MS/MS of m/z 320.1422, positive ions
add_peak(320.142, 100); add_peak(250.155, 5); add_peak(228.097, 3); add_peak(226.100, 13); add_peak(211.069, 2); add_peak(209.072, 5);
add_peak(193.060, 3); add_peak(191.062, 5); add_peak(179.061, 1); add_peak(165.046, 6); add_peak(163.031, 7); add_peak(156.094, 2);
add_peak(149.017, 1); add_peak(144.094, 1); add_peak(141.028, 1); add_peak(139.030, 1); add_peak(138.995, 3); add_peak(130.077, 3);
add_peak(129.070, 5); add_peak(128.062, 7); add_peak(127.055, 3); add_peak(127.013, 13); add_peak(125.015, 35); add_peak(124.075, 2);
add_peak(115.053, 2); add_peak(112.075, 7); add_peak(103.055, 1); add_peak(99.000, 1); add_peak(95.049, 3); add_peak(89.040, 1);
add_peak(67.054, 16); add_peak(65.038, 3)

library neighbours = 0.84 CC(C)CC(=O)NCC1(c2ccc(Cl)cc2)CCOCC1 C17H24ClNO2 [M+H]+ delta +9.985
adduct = [M+H-NH3]+
candidate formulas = C10H23F3N4O5 (-1.7 ppm), C18H25ClN2O2 (+3.0 ppm), C15H26ClF5 (-8.5 ppm); 43 CHNOPSFCl formulas within 10 ppm
formula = C18H25ClN2O2
rdbe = 7
name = 3-amino-N-{[4-(2-chlorophenyl)oxan-4-yl]methyl}cyclopentane-1-carboxamide
smiles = NC1CCC(C(=O)NCC2(c3ccccc3Cl)CCOCC2)C1
instrument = Bruker timsTOF Pro 2
collision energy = 20/40/60 eV combined
ccs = 171.3
